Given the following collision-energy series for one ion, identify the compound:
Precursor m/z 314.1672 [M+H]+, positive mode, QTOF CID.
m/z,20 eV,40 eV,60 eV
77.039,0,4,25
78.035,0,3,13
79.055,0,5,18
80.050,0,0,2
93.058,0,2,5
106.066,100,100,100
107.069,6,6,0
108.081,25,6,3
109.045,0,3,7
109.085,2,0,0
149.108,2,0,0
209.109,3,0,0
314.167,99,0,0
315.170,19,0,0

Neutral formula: C18H20FN3O
Propose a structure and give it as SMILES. Cc1ncccc1CNC1CCN(Cc2ccc(F)cc2)C1=O
